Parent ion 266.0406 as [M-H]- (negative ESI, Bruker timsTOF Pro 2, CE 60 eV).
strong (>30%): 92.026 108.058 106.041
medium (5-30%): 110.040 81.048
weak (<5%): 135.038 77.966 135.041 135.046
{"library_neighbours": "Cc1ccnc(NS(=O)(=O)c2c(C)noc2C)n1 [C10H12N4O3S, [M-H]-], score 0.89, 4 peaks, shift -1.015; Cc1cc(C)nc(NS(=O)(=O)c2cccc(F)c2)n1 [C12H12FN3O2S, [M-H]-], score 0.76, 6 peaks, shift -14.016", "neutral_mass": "267.0478", "formula": "C11H10FN3O2S", "groups": "sulfonamide, benzene ring, pyrimidine, aryl fluoride", "smiles": "Cc1ccnc(NS(=O)(=O)c2ccc(F)cc2)n1", "name": "4-fluoro-N-(4-methylpyrimidin-2-yl)benzene-1-sulfonamide"}
